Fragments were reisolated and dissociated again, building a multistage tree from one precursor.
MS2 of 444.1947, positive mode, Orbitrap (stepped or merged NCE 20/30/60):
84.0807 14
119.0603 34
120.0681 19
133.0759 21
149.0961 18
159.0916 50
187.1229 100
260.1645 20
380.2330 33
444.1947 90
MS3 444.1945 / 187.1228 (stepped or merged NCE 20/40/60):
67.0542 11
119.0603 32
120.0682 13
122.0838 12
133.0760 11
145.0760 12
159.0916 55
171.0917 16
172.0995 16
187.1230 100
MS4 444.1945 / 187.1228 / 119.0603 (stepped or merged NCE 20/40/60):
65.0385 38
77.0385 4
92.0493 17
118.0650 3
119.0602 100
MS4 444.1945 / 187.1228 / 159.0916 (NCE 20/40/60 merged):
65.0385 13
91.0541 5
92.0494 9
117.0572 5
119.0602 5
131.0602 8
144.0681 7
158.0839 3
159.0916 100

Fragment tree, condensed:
C23H30N3O4S+, minus C11H15NO4S gives C12H15N2+, minus C5H8 gives C7H7N2+
C23H30N3O4S+, minus C11H15NO4S gives C12H15N2+, minus C2H4 gives C10H11N2+
Adduct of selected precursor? [M+H]+
Candidate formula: C23H29N3O4S
Propose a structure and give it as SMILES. CC(C)c1ccc(OCC(=O)N2CCC(N3c4ccccc4N(C)S3(=O)=O)CC2)cc1
